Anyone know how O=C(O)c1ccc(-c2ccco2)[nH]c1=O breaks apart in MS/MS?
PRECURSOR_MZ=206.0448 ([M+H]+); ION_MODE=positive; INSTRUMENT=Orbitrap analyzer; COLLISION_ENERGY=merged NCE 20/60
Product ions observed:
TALL, above 30% of base peak: 105.0333, 188.0342, 206.0446
MEDIUM, 5-30%: 77.0384, 89.0384, 95.0489, 104.0493, 132.0443
SHORT, below 5%: 53.0021, 94.0286, 95.0126, 96.0442, 106.0411, 117.0333, 138.0185
